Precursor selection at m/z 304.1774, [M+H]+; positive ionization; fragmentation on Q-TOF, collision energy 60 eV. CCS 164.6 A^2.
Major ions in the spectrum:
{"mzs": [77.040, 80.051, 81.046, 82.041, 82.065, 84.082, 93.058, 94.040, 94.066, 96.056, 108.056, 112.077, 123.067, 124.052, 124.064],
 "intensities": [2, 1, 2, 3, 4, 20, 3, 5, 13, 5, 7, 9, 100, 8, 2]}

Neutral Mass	303.1695
Fragments	123.067 C5H7N4+, 94.066 C6H8N+, 84.082 C5H10N+
Diagnostic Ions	84.082 = tetrahydropyridinium (piperidine type)
Formula	C15H21N5O2
Rdbe	8
Groups	amide; piperidine; imidazole
Smiles	CC(C)C(=O)N1CCC(c2nc(-c3nccn3C)no2)CC1
